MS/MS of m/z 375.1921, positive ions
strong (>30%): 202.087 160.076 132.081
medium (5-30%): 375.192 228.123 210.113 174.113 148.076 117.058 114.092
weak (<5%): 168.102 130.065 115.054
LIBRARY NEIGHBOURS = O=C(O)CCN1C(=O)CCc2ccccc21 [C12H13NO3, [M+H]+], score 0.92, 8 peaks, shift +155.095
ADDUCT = [M+H]+
NEUTRAL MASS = 374.1842
FORMULA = C20H26N2O5
FRAGMENTS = 228.123 C11H18NO4+; 210.113 C11H16NO3+; 202.087 C12H12NO2+; 160.076 C10H10NO+; 148.076 C9H10NO+; 132.081 C9H10N+; 117.058 C8H7N+; 114.092 C6H12NO+
GROUPS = carboxylic acid, amide, lactam, benzene ring
SMILES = O=C(O)CCN(CC1CCCO1)C(=O)CCN1C(=O)CCc2ccccc21
INSTRUMENT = Bruker timsTOF Pro 2
COLLISION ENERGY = stepped 20/40/60 eV
CCS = 190.6
